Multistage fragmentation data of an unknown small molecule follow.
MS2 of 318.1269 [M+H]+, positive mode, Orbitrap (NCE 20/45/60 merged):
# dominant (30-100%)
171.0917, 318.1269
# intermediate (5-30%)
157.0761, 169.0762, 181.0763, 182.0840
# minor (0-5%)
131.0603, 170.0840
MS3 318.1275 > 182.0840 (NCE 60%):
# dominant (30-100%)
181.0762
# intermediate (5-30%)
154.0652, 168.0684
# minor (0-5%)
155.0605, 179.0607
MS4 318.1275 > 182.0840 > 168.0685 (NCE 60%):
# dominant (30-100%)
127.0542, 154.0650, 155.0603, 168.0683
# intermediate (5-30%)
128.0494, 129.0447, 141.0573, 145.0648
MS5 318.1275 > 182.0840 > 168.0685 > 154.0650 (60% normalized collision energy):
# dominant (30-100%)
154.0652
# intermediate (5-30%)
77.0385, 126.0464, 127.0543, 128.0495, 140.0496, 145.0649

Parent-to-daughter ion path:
C16H20N3O2S+ -(C4H10NO2S)-> C12H10N2+ -(CH2)-> C11H8N2+ -(N)-> C11H8N+
Predicted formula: C16H19N3O2S. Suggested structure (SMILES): O=S(=O)(C1CC1)N1CCC(c2ccc3cccnc3n2)CC1. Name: 2-[1-(cyclopropanesulfonyl)piperidin-4-yl]-1,8-naphthyridine.
